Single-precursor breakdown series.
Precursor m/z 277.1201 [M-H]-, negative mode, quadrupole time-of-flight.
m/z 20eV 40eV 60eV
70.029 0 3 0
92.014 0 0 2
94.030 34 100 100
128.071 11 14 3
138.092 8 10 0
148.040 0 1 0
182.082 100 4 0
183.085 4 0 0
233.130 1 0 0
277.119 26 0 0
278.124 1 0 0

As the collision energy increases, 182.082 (C9H12NO3-) gives way to 94.030 (C5H4NO-) as the dominant ion.
1. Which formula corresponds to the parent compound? C14H18N2O4
2. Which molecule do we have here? 3-methyl-1-[3-(2-oxo-1,2-dihydropyridin-1-yl)propanoyl]pyrrolidine-3-carboxylic acid
3. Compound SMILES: c1ccc(=O)n(CCC(=O)N2CCC(C)(C(=O)O)C2)c1
